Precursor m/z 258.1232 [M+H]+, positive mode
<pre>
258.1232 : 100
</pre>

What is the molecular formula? C14H15N3O2. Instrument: Orbitrap ID-X. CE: NCE 20%.
